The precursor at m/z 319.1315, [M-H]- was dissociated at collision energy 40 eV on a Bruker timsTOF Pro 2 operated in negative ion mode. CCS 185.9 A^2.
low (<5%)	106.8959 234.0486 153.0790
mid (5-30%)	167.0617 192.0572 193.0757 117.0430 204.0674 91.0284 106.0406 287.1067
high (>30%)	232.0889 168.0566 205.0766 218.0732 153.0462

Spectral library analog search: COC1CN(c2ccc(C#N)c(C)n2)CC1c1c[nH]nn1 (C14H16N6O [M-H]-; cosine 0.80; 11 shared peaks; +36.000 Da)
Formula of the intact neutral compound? C17H16N6O
Which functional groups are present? methoxy; nitrile; benzene ring; pyridine; pyrrolidine
Structure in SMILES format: COC1CN(c2c(C#N)cnc3ccccc23)CC1c1c[nH]nn1
